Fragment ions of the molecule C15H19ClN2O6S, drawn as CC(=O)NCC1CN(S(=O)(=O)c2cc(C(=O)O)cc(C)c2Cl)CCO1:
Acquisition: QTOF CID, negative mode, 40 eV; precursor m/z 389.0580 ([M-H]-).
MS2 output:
188.978/100(C7H6ClO2S-) 98.931/54 157.098/22(C7H13N2O2-) 204.974/21(C7H6ClO3S-) 125.017/14(C7H6Cl-)
141.011/8(C7H6ClO-) 230.004/4(C9H9ClNO2S-)
Collision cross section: 179.5
